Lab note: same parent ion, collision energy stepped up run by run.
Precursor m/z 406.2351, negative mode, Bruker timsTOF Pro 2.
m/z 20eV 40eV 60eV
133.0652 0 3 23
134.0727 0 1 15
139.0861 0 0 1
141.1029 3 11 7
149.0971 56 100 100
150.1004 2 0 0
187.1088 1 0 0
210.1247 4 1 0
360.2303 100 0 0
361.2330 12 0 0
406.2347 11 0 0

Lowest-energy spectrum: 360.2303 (C20H30N3O3-) on top. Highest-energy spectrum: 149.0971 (C10H13O-) on top.
{"adduct": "[M+HCOO]-", "fragments": "360.2303 C20H30N3O3-; 149.0971 C10H13O-; 141.1029 C7H13N2O-; 134.0727 C7H8N3-; 133.0652 C9H9O-", "formula": "C20H31N3O3", "smiles": "CC(=O)NC1CCCN(C(=O)NCCOc2cccc(C(C)(C)C)c2)C1"}
